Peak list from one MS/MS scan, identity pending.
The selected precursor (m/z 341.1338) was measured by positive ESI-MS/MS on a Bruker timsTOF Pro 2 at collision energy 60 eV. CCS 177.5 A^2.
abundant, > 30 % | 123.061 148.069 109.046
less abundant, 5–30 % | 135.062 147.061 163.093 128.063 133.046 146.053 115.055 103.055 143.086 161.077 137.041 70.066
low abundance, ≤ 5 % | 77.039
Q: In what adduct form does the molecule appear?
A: [M+H]+
Q: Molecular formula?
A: C16H21FN2O3S
Q: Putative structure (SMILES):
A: Cc1cc(F)ccc1C1CCCN1C(=O)NC1CCS(=O)(=O)C1
Q: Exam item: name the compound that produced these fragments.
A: N-(1,1-dioxo-1lambda6-thiolan-3-yl)-2-(4-fluoro-2-methylphenyl)pyrrolidine-1-carboxamide
